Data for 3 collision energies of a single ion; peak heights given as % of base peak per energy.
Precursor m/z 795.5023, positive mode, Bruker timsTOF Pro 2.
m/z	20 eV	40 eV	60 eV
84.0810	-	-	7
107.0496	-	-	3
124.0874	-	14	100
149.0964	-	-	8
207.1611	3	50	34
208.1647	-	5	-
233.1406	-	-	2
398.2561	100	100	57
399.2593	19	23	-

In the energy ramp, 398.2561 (C22H32N5O2+) starts as the base peak and 124.0874 (C6H10N3+) ends as it.
1. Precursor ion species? [2M+H]+
2. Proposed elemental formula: C22H31N5O2
3. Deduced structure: CCCOc1ccc(CNC(=O)N2CCCCC2c2nnc3n2CCCC3)cc1
